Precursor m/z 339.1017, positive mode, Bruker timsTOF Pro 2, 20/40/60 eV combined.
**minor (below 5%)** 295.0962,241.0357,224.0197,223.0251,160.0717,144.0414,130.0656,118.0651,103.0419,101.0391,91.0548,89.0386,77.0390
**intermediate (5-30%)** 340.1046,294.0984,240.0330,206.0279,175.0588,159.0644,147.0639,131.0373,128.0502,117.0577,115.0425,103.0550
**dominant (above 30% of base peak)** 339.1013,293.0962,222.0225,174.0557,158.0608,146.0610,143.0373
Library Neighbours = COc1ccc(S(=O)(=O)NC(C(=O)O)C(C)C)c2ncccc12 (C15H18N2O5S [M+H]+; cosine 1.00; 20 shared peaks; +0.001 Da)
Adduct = [M+H]+
Neutral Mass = 338.0936
Formula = C15H18N2O5S
Fragments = 293.0962 C14H17N2O3S+, 222.0225 C10H8NO3S+, 206.0279 C10H8NO2S+, 158.0608 C10H8NO+, 146.0610 C9H8NO+, 128.0502 C9H6N+, 117.0577 C8H7N+, 115.0425 C8H5N+
Neutral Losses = CH2O2 (formic acid (or H2O + CO)) to 293.0962
Smiles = CCCC(NS(=O)(=O)c1ccc(OC)c2cccnc12)C(=O)O
